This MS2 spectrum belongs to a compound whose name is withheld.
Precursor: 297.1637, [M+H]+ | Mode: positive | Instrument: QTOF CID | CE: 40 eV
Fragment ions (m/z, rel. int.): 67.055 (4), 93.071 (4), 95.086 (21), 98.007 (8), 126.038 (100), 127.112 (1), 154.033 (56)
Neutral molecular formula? C15H24N2O2S
Suggested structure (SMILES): COC1(C)CC(NC(=O)CCCc2nccs2)C1(C)C
